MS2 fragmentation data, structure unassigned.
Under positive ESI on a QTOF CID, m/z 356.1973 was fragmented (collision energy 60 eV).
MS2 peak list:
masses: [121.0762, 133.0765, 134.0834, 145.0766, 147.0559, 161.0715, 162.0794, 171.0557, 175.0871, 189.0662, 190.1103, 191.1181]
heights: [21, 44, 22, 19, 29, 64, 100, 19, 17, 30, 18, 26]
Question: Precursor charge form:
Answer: [M+H]+
Question: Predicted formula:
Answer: C20H25N3O3
Question: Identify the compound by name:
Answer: N-(1-ethyl-2-oxo-1,2,3,4-tetrahydroquinolin-6-yl)-3-(pentan-3-yl)-1,2-oxazole-5-carboxamide
Question: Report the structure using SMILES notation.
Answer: CCC(CC)c1cc(C(=O)Nc2ccc3c(c2)CCC(=O)N3CC)on1
